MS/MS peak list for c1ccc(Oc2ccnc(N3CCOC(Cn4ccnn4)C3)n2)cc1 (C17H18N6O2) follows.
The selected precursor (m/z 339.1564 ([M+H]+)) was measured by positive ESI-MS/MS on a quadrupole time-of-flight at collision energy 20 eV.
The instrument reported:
#1 339.157(100)
#2 311.151(2)
#3 270.125(29)
#4 268.109(8)
#5 256.109(3)
#6 240.114(2)
#7 228.114(8)
#8 226.098(10)
#9 214.098(28)
#10 171.056(2)
Collision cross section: 176.3
